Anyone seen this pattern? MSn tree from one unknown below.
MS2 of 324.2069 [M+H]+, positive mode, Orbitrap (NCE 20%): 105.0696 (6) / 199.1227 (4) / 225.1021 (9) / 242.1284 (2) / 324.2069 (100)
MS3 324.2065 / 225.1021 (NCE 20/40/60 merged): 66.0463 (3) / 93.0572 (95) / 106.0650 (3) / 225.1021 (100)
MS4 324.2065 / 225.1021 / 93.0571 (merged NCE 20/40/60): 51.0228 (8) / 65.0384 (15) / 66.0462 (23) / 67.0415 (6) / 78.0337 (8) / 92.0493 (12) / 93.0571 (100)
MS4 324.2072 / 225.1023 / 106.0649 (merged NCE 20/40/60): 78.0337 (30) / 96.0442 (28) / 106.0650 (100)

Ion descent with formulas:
C20H26N3O+, minus C6H13N gives C14H13N2O+, minus C8H6NO gives C6H7N+
C20H26N3O+, minus C6H13N gives C14H13N2O+, minus C7H5NO gives C7H8N+
{"formula": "C20H25N3O", "smiles": "C(Cc1cccc(NC(=O)NC2CCCCC2)c1)c1ccccn1"}
